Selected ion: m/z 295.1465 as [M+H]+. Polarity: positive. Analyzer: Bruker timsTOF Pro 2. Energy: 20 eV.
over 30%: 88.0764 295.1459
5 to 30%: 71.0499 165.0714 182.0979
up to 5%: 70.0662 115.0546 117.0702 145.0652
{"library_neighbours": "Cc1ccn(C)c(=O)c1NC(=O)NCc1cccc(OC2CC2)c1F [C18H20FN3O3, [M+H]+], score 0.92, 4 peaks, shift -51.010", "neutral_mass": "294.1380", "formula": "C15H19FN2O3", "smiles": "O=C(NCc1cccc(OC2CC2)c1F)NC1CCOC1"}
